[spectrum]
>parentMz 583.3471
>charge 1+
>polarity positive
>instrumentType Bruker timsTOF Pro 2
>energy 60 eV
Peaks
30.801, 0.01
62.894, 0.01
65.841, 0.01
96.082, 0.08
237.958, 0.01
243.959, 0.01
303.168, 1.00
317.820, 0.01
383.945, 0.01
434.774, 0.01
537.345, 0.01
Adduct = [2M+Na]+
Formula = C15H24N2O3
Fragments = 303.168 C15H24N2NaO3+; 96.082 C6H10N+
Rdbe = 5
Smiles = CC(C)c1cc(C(=O)NCC2CCOC2C(C)C)no1
Name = 5-(propan-2-yl)-N-{[(2R,3R)-2-(propan-2-yl)oxolan-3-yl]methyl}-1,2-oxazole-3-carboxamide
